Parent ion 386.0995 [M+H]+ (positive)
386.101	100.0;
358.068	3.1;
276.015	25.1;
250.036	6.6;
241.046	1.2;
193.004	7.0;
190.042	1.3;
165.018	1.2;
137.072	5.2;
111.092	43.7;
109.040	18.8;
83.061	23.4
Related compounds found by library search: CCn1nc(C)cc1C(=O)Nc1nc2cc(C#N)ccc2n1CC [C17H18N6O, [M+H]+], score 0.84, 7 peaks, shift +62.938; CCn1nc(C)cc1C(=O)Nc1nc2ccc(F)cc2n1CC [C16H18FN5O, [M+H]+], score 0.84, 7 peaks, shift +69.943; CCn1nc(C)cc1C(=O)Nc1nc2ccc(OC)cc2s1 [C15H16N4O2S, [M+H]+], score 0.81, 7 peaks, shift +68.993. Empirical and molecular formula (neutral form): C16H15ClF3N5O. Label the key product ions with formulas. 358.068 C14H12ClF3N5O+; 276.015 C10H6ClF3N3O+; 250.036 C9H8ClF3N3+; 137.072 C7H9N2O+; 111.092 C6H11N2+; 109.040 C5H5N2O+; 83.061 C4H7N2+. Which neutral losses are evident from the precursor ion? C2H4 (ethylene) to 358.068. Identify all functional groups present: amide, benzene ring, imidazole, pyrazole, trifluoromethyl, aryl chloride. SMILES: CCn1nc(C)cc1C(=O)Nc1nc2c(Cl)cccc2n1CC(F)(F)F. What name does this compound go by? N-[4-chloro-1-(2,2,2-trifluoroethyl)-1H-1,3-benzodiazol-2-yl]-1-ethyl-3-methyl-1H-pyrazole-5-carboxamide. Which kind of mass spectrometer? Bruker timsTOF Pro 2. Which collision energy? stepped 20/40/60 eV. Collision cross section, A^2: 186.8.
